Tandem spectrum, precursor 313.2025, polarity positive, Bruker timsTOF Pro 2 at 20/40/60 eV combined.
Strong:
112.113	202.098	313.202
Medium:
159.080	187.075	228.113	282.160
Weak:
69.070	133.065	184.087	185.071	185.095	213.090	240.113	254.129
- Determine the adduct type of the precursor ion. [M+H]+
- Calc. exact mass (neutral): 312.1950
- Parent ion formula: C18H25N4O+
- For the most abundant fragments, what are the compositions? 282.160 C17H20N3O+; 240.113 C14H14N3O+; 228.113 C13H14N3O+; 202.098 C11H12N3O+; 187.075 C10H9N3O+; 185.071 C11H9N2O+; 112.113 C7H14N+
- Identify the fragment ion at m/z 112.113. C7H14N+
- What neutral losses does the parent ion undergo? CH5N (methylamine) to 282.160
- MolecularFormula: C18H24N4O
- Anyone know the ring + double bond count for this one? 9
- What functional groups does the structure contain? methoxy, tertiary amine, aniline nitrogen, benzene ring, piperidine, pyrimidine
- Structural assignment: COc1ccc(-c2ccnc(NC3CCN(C)C(C)C3)n2)cc1
